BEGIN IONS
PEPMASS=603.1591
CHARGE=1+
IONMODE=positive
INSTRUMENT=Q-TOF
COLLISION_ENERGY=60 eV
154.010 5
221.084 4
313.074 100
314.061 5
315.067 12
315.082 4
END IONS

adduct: [2M+Na]+
formula: C13H14N4O2S
smiles: O=C(NCC12CCCC1C2)c1nnc(-c2cscn2)o1
